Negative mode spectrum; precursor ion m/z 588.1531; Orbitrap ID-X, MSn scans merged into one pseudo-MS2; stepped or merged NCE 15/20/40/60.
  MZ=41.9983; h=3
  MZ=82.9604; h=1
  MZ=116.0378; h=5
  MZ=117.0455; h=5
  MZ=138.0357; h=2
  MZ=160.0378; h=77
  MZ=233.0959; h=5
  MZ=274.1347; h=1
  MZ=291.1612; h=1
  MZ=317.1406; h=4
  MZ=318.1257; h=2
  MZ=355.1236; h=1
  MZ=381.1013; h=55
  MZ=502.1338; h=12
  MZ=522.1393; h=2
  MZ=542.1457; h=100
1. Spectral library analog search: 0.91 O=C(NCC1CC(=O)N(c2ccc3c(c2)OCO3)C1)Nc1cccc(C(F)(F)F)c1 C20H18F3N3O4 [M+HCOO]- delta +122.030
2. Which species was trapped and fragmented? [M+HCOO]-
3. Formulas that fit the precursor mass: C26H24F3N5O3S (-0.5 ppm), C25H32Cl2F5NS (-0.7 ppm), C25H23F2N5O7 (-3.1 ppm), C32H25F3NO2P (-4.8 ppm); 262 CHNOPSFCl formulas within 5 ppm
4. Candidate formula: C26H24F3N5O3S
5. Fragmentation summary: 542.1457 C26H23F3N5O3S-, 317.1406 C19H17N4O-, 160.0378 C7H5F3N-, 117.0455 C7H5N2-, 41.9983 CNO-
6. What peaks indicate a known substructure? 41.9983 = cyanate
7. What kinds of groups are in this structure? sulfonamide, urea, benzene ring, pyrazole, trifluoromethyl
8. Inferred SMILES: NS(=O)(=O)c1ccc(-n2nc(CCCNC(=O)Nc3ccc(C(F)(F)F)cc3)cc2-c2ccccc2)cc1
9. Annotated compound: PTUPB
